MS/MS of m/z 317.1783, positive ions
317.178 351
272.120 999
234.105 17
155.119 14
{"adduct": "[M+H]+", "candidate_formulas": "C16H28O4S (+0.6 ppm), C17H21FN4O (+3.4 ppm), C11H23F3N4O3 (-3.8 ppm); 24 CHNOPSFCl formulas within 10 ppm", "formula": "C17H21FN4O", "fragments": "272.120 C15H15FN3O+", "smiles": "c1ccc(F)cc1-c1c[nH]c(C2CCCCN2C(=O)N(C)C)n1", "instrument": "Bruker timsTOF Pro 2", "collision_energy": "20 eV", "ccs": "174.6"}
